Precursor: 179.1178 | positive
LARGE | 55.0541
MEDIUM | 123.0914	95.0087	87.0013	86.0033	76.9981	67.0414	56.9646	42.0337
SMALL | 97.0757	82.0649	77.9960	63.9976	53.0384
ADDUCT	[M+H-H2O]+
FORMULA	C10H16N2O2
FRAGMENTS	123.0914 C7H11N2+; 97.0757 C5H9N2+; 55.0541 C4H7+; 53.0384 C4H5+
SMILES	Cc1cc(C)n(C(C)C(C)C(=O)O)n1
INSTRUMENT	Orbitrap ID-X
COLLISION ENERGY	NCE 60
